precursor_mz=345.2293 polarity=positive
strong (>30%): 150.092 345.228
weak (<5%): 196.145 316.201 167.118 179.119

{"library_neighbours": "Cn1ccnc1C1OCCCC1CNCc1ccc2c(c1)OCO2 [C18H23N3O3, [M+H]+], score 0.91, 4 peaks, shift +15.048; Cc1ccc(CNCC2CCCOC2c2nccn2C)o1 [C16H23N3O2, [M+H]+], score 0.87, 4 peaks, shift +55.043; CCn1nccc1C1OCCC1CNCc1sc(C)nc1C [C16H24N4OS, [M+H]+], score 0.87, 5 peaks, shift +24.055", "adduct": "[M+H]+", "candidate_formulas": "C14H31F3N4S (-0.4 ppm), C19H28N4O2 (+2.3 ppm), C17H33N2O3P (-2.5 ppm), C14H26F2N8 (-8.2 ppm), C16H29F5N2 (-8.9 ppm); 22 CHNOPSFCl formulas within 10 ppm", "formula": "C19H28N4O2", "name": "[(6-methoxy-2,4-dimethylpyridin-3-yl)methyl]({[(2R,3S)-2-(1-methyl-1H-pyrazol-5-yl)oxan-3-yl]methyl})amine", "smiles": "COc1cc(C)c(CNCC2CCCOC2c2ccnn2C)c(C)n1", "instrument": "Bruker timsTOF Pro 2", "collision_energy": "20 eV", "ccs": "175.0"}
